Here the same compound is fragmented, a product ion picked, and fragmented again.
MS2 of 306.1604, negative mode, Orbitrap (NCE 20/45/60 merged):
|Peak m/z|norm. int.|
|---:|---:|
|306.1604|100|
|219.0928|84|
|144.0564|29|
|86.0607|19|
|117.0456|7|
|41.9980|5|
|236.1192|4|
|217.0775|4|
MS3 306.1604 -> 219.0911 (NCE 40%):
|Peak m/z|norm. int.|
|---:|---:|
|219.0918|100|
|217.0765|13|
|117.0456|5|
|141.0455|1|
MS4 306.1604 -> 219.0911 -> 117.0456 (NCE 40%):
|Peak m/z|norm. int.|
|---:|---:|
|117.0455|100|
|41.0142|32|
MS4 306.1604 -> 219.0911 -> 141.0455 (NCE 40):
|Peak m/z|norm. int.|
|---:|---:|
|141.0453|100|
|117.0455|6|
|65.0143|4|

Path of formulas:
C19H20N3O- -(C4H9NO)-> C15H11N2- -(C8H6)-> C7H5N2-
C19H20N3O- -(C4H9NO)-> C15H11N2- -(C6H6)-> C9H5N2-
Q: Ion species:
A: [M-H]-
Q: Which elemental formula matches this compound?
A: C19H21N3O
Q: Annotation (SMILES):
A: CC(C)C(=O)NC(Cc1ccccc1)c1nc2ccccc2[nH]1
